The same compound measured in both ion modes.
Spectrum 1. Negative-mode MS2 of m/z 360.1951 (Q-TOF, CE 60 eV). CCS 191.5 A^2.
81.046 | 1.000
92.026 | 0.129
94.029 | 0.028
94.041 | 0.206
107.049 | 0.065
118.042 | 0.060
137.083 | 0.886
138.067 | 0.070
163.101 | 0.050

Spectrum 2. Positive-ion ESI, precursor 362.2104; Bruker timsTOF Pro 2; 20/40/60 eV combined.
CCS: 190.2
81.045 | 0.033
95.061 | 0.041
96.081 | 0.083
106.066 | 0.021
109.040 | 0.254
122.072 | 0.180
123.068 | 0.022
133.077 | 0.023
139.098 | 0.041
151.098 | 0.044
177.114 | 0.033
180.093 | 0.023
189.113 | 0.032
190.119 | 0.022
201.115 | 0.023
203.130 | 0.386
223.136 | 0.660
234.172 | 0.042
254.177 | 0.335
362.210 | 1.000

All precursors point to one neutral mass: 361.2024 from 360.1951 as [M-H]-; 361.2031 from 362.2104 as [M+H]+.
1. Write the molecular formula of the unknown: C17H24FN7O
2. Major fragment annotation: from the [M+H]+ precursor, 254.177 C12H21FN5+, 223.136 C11H16FN4+, 151.098 C7H11N4+, 109.040 C5H5N2O+, 96.081 C6H10N+
3. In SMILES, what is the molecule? Cc1nc(C(=O)N(C)CC2CC(F)CN2c2ccnc(N(C)C)n2)c[nH]1
